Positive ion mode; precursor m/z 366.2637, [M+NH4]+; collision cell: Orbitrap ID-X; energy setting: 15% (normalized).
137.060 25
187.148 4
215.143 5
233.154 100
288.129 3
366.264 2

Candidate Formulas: C21H32O4 (-0.5 ppm), C14H32N6O2S (-2.5 ppm), C18H33FO5 (-3.8 ppm); 11 CHNOPSFCl formulas within 5 ppm
Formula: C21H32O4
Fragments: 233.154 C15H21O2+, 215.143 C15H19O+, 187.148 C14H19+, 137.060 C8H9O2+
Rdbe: 6
Smiles: C=C(C(=O)O)C1CC(OC(=O)CC(C)CC)C2(C)CCCC(=C)C2C1
